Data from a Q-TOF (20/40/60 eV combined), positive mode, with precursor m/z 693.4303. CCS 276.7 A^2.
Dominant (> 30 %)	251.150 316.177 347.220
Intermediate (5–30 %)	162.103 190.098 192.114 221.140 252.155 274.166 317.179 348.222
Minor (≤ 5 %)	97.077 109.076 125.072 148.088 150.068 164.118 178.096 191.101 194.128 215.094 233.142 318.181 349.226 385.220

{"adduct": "[2M+H]+", "formula": "C17H26N6O2", "smiles": "Cc1c(C2C(NCc3noc(C(C)(C)C)n3)CC(=O)N2C)cnn1C"}
